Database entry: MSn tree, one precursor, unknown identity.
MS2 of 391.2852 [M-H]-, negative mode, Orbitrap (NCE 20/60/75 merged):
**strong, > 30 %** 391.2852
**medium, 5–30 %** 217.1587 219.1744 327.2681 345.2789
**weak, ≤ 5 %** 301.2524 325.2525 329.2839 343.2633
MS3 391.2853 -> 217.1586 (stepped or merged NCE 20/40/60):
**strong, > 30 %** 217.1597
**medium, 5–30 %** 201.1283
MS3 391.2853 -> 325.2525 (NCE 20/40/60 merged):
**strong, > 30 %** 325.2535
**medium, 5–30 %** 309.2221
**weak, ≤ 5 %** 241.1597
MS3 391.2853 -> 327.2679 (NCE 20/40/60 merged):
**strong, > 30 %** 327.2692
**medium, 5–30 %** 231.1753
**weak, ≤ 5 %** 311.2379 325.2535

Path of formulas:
C24H39O4- -(C9H18O3)-> C15H21O-
C24H39O4- -(CH6O3)-> C23H33O-
C24H39O4- -(CH4O3)-> C23H35O-
formula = C24H40O4
class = Lipids and lipid-like molecules / Steroids and steroid derivatives
smiles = CC(CCC(=O)O)C1CCC2C3C(O)CC4CCCCC4(C)C3CC(O)C12C
name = Isodeoxycholic acid
